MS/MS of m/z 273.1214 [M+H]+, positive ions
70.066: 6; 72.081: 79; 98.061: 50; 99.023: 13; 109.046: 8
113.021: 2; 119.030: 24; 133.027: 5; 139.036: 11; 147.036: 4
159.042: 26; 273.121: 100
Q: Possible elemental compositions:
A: C8H21FN4OS2 (+0.2 ppm), C13H15F3N2O (+1.7 ppm), C8H16N8OS (-9.8 ppm); 25 CHNOPSFCl formulas within 10 ppm
Q: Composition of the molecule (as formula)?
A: C13H15F3N2O
Q: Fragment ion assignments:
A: 159.042 C8H6F3+; 133.027 C6H4F3+; 98.061 C5H8NO+; 72.081 C4H10N+; 70.066 C4H8N+
Q: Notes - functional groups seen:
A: urea; benzene ring; aryl fluoride
Q: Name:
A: 3-methyl-3-(prop-2-en-1-yl)-1-[2-(3,4,5-trifluorophenyl)ethyl]urea
Q: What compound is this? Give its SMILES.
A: C=CCN(C)C(=O)NCCc1cc(F)c(F)c(F)c1
Q: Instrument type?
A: Bruker timsTOF Pro 2
Q: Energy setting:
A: stepped 20/40/60 eV
Q: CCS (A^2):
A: 155.4
